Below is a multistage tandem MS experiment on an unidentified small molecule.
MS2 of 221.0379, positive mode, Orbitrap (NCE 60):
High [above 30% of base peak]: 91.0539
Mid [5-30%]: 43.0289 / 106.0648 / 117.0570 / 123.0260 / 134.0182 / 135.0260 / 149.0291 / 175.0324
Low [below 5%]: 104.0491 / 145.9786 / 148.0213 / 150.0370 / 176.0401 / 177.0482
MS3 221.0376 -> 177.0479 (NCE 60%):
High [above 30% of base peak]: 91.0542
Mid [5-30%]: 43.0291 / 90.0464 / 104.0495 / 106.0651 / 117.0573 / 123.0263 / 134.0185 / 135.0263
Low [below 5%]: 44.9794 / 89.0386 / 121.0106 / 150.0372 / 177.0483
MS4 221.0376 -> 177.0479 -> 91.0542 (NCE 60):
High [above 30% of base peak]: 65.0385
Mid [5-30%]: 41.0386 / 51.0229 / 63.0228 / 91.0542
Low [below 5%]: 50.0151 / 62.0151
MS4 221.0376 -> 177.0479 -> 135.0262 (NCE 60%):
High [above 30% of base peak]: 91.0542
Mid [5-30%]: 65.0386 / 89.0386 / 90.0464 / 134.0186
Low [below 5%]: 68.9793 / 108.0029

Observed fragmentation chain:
C10H9N2O2S+ -(CO2)-> C9H9N2S+ -(CH2N2)-> C8H7S+
What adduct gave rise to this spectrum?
[M+H]+
Which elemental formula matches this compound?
C10H8N2O2S
SMILES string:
Nc1nc(-c2ccc(C(=O)O)cc2)cs1
